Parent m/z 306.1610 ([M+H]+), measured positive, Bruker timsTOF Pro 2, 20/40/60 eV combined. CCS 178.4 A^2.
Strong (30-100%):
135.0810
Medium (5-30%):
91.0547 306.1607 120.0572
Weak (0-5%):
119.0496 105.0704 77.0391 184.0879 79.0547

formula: C19H19N3O
smiles: COc1ccc(CNc2ccc(-c3ccccc3)nn2)cc1C
